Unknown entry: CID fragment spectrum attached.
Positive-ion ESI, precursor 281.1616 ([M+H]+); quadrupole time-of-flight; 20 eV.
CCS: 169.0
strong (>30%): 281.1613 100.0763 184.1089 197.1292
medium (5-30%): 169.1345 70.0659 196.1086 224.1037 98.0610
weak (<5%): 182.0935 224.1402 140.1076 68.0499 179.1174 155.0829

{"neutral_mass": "280.1535", "precursor_ion": "C13H21N4O3+", "fragments": "197.1292 C10H17N2O2+, 184.1089 C8H14N3O2+, 169.1345 C9H17N2O+, 100.0763 C5H10NO+, 70.0659 C4H8N+", "diagnostic_ions": "70.0659 = pyrrolinium (proline/pyrrolidine immonium)", "formula": "C13H20N4O3", "rdbe": "6", "groups": "amide; methoxy; secondary amine; pyrrolidine", "smiles": "COC1CC(c2nc(C)no2)N(C(=O)CNC2CC2)C1", "name": "2-(cyclopropylamino)-1-[(2R,4S)-4-methoxy-2-(3-methyl-1,2,4-oxadiazol-5-yl)pyrrolidin-1-yl]ethan-1-one"}
